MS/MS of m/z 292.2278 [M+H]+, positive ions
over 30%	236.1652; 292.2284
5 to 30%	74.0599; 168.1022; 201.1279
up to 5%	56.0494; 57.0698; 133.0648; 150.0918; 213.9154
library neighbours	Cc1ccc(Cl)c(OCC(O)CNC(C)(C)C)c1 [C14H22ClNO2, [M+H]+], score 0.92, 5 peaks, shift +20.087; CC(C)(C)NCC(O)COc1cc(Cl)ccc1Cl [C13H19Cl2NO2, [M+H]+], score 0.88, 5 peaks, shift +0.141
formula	C18H29NO2
fragments	236.1652 C14H22NO2+, 201.1279 C14H17O+, 74.0599 C3H8NO+
rdbe	5
name	penbutolol
smiles	CC(C)(C)NCC(O)COc1ccccc1C1CCCC1
instrument	Orbitrap ID-X
collision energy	NCE 20%
